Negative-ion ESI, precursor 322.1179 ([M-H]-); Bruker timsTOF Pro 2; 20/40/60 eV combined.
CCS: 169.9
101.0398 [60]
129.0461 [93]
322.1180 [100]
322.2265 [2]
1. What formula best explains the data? C16H16F3N3O
2. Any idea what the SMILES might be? O=C(NCC1(C(F)(F)F)CCCC1)c1cnnc2ccccc12
